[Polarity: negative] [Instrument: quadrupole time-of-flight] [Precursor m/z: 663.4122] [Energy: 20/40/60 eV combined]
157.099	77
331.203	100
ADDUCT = [2M-H]-
FORMULA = C19H28N2O3
NAME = 2-({1-[2-(4-butylphenyl)acetyl]-3-methylpyrrolidin-3-yl}amino)acetic acid
SMILES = CCCCc1ccc(CC(=O)N2CCC(C)(NCC(=O)O)C2)cc1
